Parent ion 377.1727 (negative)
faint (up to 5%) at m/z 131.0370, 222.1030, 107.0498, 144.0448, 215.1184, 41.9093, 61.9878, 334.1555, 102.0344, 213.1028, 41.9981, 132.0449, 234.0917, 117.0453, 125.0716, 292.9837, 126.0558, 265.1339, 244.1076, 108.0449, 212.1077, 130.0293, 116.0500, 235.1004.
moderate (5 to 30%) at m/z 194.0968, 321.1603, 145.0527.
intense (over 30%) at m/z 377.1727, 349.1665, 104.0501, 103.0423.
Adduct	[M-H]-
Candidate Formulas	C12H23F5N6O2 (-0.8 ppm), C20H22N6O2 (-1.2 ppm), C17H28F2N2O3S (+2.9 ppm), C13H27FN8S2 (+4.1 ppm), C14H27ClN6O4 (+4.6 ppm); 45 CHNOPSFCl formulas within 5 ppm
Formula	C20H22N6O2
Smiles	O=C(CN1CCC(OCc2ccccc2)C1)Nc1cccc(-c2nn[nH]n2)c1
Instrument	Orbitrap ID-X
Collision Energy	NCE 20/30/60 merged
